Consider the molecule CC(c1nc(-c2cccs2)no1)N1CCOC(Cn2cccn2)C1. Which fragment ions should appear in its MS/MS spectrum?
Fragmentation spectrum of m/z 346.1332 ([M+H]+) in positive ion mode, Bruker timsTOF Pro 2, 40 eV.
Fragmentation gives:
80.0504 2
82.0659 4
84.0817 2
107.0610 24
108.0814 3
124.0763 3
125.0715 8
126.0919 47
194.1296 100
